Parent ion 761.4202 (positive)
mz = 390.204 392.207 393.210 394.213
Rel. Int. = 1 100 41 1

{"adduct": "[2M+Na]+", "formula": "C20H27N5O2", "fragments": "392.207 C20H27N5NaO2+", "instrument": "Bruker timsTOF Pro 2", "collision_energy": "20 eV", "ccs": "261.0"}
